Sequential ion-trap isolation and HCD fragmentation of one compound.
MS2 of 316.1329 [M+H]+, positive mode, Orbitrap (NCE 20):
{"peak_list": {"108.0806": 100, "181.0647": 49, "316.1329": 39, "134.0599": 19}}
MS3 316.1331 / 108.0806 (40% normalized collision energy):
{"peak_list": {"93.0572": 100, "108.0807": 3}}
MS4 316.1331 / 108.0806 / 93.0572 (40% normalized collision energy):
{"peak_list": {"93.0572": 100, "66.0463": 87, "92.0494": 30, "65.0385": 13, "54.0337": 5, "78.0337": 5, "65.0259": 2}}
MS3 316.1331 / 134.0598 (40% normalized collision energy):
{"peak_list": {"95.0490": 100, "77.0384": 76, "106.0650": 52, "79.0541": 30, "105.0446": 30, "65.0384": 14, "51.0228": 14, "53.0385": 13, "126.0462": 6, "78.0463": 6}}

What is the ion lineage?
C21H18NO2+, minus C14H8O2 gives C7H10N+, minus CH3 gives C6H7N+
C21H18NO2+, minus C13H10O gives C8H8NO+
formula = C21H17NO2
smiles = CN(C(=O)Cc1coc2ccc3ccccc3c12)c1ccccc1
name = N-methyl-2-naphtho[2,1-b]furan-1-yl-N-phenylacetamide
